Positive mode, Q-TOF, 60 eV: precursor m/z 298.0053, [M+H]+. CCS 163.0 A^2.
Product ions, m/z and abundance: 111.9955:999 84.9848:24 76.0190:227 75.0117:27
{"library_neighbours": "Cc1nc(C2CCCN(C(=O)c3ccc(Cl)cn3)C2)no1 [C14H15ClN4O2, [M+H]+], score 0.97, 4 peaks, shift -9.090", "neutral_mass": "296.9975", "candidate_formulas": "C5H11F3N3O2PS2 (-0.7 ppm), C11H8ClN3O3S (+1.8 ppm), C10H10Cl2FNO4 (+3.1 ppm); 58 CHNOPSFCl formulas within 10 ppm", "formula": "C11H8ClN3O3S", "fragments": "111.9955 C5H3ClN+, 76.0190 C5H2N+", "name": "2-[2-(5-chloropyridine-2-amido)-1,3-thiazol-4-yl]acetic acid", "smiles": "O=C(O)Cc1csc(NC(=O)c2ccc(Cl)cn2)n1"}
